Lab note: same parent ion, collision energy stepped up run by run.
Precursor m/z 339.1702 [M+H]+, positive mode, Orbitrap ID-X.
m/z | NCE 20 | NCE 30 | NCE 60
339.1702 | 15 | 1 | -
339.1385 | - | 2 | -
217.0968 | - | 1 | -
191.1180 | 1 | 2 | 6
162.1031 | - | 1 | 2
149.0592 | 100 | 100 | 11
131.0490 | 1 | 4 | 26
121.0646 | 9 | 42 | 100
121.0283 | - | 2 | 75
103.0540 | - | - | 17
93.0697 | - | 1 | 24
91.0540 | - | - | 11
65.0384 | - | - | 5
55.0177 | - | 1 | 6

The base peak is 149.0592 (C9H9O2+) when the collision energy is low and 121.0646 (C8H9O+) when it is high.
{"fragments": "149.0592 C9H9O2+, 131.0490 C9H7O+, 121.0646 C8H9O+, 121.0283 C7H5O2+, 103.0540 C8H7+, 93.0697 C7H9+, 91.0540 C7H7+", "formula": "C20H22N2O3", "name": "2-ethoxy-N-[4-methyl-3-(2-oxopyrrolidin-1-yl)phenyl]benzamide", "smiles": "CCOc1ccccc1C(=O)Nc1ccc(C)c(N2CCCC2=O)c1"}
